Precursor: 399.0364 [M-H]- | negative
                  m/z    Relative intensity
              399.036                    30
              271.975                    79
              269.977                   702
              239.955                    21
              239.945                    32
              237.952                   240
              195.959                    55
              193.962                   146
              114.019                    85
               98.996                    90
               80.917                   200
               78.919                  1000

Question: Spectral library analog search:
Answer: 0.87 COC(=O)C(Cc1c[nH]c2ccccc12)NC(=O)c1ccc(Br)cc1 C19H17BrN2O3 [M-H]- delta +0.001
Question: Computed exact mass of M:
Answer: 400.0423
Question: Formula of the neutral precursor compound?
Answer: C19H17BrN2O3
Question: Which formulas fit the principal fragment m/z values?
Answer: 269.977 C10H9BrNO3-; 237.952 C9H5BrNO2-; 78.919 Br-
Question: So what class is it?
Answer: Benzenoids / Benzene and substituted derivatives
Question: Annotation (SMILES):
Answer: c1cccc2c(CC(NC(=O)c3ccccc3Br)C(=O)OC)c[nH]c12
Question: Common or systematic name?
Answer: methyl (2R)-2-[(2-bromophenyl)formamido]-3-(1H-indol-3-yl)propanoate
Question: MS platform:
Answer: Bruker timsTOF Pro 2
Question: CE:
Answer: 20/40/60 eV combined
Question: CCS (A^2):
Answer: 182.2
